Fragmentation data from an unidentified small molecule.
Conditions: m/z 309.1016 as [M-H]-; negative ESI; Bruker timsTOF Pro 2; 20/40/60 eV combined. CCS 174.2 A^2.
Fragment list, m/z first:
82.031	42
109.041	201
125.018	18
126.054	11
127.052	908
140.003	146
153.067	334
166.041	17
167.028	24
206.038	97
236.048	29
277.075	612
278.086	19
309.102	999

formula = C15H19ClN2O3
name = N-[1-(4-chlorophenyl)-1-methoxypropan-2-yl]-5-oxopyrrolidine-2-carboxamide
smiles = COC(c1ccc(Cl)cc1)C(C)NC(=O)C1CCC(=O)N1
